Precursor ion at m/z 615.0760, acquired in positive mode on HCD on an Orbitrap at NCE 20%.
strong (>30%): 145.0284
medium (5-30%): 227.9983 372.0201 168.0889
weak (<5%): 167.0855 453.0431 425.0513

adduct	[M+H]+
formula	C29H24Cl2N2O7S
fragments	227.9983 C10H8Cl2NO+, 145.0284 C9H5O2+
class	Amino acids, peptides, and analogues
groups	carboxylic acid, amide, sulfone, benzene ring, furan, aryl chloride
name	Lifitegrast
smiles	CS(=O)(=O)c1cccc(CC(NC(=O)c2c(Cl)cc3c(c2Cl)CCN(C(=O)c2ccc4ccoc4c2)C3)C(=O)O)c1
